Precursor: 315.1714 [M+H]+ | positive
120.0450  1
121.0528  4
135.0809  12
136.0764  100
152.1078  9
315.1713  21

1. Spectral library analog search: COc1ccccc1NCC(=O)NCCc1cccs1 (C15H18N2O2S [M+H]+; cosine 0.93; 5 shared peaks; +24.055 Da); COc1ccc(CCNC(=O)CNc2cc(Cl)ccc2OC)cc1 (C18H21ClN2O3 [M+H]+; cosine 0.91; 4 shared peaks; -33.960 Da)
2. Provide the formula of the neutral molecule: C18H22N2O3
3. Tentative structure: COc1ccc(CCNC(=O)CNc2ccccc2OC)cc1
4. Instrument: Bruker timsTOF Pro 2
5. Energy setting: 20 eV
6. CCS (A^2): 173.3
